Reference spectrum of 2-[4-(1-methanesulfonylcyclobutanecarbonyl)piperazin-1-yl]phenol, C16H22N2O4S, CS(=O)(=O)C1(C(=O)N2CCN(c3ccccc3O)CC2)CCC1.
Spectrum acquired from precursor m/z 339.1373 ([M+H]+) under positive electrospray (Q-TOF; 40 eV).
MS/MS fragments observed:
30-100%: m/z 120.0452 [C7H6NO+]; 122.0612 [C7H8NO+]; 136.0764 [C8H10NO+]; 146.0607 [C9H8NO+]; 148.0765 [C9H10NO+]; 259.1449 [C15H19N2O2+]
5-30%: m/z 178.1109 [C10H14N2O+]; 339.1382 [C16H23N2O4S+]
